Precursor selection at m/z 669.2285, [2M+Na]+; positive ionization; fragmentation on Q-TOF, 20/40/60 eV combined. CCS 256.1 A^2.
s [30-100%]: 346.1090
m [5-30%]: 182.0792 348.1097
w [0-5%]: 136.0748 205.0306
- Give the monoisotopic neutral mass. 323.1191
- Neutral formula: C16H21NO4S
- MS2 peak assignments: 346.1090 C16H21NNaO4S+; 182.0792 C7H13NNaO3+; 136.0748 C8H10NO+
- Tentative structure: Cc1ccsc1C1CC1C(=O)N(CC(=O)O)C1CCOCC1
